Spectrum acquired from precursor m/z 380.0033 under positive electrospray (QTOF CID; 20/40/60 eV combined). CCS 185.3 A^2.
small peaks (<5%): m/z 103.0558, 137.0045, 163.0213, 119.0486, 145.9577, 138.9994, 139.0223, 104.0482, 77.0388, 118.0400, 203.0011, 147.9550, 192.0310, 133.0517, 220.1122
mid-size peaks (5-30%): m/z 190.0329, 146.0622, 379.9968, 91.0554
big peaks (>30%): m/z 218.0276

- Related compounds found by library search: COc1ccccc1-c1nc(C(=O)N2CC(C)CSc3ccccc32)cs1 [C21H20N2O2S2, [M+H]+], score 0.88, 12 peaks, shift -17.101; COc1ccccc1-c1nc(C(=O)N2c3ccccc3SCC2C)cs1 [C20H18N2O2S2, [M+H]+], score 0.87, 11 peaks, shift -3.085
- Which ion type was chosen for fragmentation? [M+H]+
- Give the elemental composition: C16H11Cl2N3O2S
- Structure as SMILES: COc1ccccc1-c1nc(C(=O)Nc2cc(Cl)c(Cl)cn2)cs1
